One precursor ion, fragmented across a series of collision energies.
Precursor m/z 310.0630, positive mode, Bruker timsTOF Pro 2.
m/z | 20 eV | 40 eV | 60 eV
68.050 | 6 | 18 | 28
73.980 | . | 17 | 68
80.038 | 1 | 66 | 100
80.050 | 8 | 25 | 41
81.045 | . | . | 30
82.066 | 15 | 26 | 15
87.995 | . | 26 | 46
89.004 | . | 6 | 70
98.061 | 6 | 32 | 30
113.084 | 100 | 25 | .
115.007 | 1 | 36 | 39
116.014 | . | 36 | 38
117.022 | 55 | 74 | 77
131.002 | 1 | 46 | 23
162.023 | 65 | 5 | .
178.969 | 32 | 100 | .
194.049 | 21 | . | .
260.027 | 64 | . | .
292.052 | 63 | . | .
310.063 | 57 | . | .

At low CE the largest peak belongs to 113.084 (C6H11NO+); by high CE, 80.038 (C4H4N2+) is largest.
1. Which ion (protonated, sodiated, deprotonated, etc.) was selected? [M+H]+
2. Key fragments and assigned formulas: 292.052 C10H15ClN3O3S+, 260.027 C9H11ClN3O2S+, 194.049 C6H12NO4S+, 178.969 C4H4ClN2O2S+, 162.023 C5H8NO3S+, 117.022 C4H6ClN2+, 113.084 C6H11NO+, 98.061 C5H8NO+
3. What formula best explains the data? C10H16ClN3O4S
4. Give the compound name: [(2S,4S)-1-[(4-chloro-1-methyl-1H-pyrazol-5-yl)sulfonyl]-4-methoxypyrrolidin-2-yl]methanol
5. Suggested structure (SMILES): COC1CC(CO)N(S(=O)(=O)c2c(Cl)cnn2C)C1
